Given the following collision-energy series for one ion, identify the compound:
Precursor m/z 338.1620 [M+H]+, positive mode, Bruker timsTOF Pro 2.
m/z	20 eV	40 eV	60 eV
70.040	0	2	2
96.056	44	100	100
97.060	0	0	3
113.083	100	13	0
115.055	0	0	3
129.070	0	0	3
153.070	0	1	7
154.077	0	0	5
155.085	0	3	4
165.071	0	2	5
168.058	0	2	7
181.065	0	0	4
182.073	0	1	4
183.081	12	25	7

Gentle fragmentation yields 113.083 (C4H9N4+) as the main ion, while stronger fragmentation makes 96.056 (C4H6N3+) the main ion.
Fragments	183.081 C13H11O+, 113.083 C4H9N4+, 96.056 C4H6N3+
Formula	C18H19N5O2
Smiles	CC(NC(=O)NCc1cccc(Oc2ccccc2)c1)c1nc[nH]n1
Name	1-[(3-phenoxyphenyl)methyl]-3-[1-(1H-1,2,4-triazol-3-yl)ethyl]urea
